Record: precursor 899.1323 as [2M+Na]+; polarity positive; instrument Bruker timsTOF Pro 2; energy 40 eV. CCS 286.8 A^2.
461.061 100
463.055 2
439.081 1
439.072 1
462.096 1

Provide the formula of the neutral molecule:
C22H18N2O4S2
